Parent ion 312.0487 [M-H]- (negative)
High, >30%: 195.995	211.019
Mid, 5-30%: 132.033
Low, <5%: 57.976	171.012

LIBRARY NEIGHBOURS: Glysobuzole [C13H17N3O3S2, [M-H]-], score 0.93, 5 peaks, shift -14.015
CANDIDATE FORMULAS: C12H12F5NOS (0.0 ppm), C12H15N3O3S2 (+1.6 ppm), C15H11F4NS (+3.7 ppm), C15H6F3N5 (-5.0 ppm); 34 CHNOPSFCl formulas within 5 ppm
FORMULA: C12H15N3O3S2
SMILES: COc1ccc(S(=O)(=O)Nc2nnc(C(C)C)s2)cc1
INSTRUMENT: Orbitrap ID-X
COLLISION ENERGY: NCE 60%
